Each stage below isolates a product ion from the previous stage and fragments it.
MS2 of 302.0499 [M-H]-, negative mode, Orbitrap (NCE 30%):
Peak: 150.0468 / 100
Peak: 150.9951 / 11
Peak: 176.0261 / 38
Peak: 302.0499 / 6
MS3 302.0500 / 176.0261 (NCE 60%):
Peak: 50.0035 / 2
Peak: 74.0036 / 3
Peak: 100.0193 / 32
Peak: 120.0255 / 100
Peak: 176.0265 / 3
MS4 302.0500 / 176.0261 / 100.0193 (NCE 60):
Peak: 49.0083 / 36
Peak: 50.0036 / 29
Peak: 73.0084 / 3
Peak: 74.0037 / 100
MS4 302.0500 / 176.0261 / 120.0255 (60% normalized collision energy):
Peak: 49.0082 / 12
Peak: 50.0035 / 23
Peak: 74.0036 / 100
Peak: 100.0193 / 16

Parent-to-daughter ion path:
C15H10ClFN3O-, minus C7H7Cl gives C8H3FN3O-, minus CHFN2O gives C7H2N-
C15H10ClFN3O-, minus C7H7Cl gives C8H3FN3O-, minus CN2O gives C7H3FN-
1. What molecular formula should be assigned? C15H11ClFN3O
2. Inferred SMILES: C(=O)(Cc1cccc(Cl)c1)Nc1n[nH]c2cccc(F)c12
3. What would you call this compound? EDJ-MED-c8e7a002-13
